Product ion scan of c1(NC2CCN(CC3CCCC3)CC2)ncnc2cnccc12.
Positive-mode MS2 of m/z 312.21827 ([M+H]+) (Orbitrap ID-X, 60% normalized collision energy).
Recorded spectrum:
55.05402:90[C4H7+] 56.04926:19[C3H6N+] 67.05395:15[C5H7+] 70.06484:20[C4H8N+] 83.08520:27[C6H11+] 84.08045:29[C5H10N+] 98.09611:100[C6H12N+] 166.15889:28[C11H20N+]
